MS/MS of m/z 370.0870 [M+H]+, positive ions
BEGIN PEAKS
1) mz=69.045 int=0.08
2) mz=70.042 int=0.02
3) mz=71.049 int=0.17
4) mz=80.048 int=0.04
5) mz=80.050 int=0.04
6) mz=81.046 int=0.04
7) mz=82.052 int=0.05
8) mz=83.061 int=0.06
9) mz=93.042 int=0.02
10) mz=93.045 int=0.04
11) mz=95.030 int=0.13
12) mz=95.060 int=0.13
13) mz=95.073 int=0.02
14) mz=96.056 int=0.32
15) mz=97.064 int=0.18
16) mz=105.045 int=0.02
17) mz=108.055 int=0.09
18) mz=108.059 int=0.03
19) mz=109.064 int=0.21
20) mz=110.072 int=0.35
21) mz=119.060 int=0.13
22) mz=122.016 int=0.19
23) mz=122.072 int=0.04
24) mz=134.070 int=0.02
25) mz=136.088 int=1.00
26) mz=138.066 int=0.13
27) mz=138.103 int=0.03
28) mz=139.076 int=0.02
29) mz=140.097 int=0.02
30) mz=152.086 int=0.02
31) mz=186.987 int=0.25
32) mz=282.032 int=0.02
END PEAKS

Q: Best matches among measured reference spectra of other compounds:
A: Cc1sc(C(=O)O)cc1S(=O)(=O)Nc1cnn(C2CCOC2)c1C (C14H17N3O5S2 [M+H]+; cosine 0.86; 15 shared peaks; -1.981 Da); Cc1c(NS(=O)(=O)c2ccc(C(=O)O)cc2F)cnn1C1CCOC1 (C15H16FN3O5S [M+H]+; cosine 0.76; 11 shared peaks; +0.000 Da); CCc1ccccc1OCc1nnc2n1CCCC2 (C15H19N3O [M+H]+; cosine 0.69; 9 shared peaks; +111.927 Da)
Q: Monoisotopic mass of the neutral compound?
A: 369.0795
Q: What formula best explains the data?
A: C15H16FN3O5S
Q: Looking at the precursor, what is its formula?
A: C15H17FN3O5S+
Q: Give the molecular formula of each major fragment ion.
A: 186.987 C7H4FO3S+; 96.056 C4H6N3+; 71.049 C4H7O+
Q: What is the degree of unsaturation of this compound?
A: 9
Q: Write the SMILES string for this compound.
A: Cc1c(NS(=O)(=O)c2cc(F)cc(C(=O)O)c2)cnn1C1CCOC1
Q: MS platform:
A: Bruker timsTOF Pro 2
Q: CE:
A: 60 eV
Q: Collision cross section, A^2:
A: 178.2
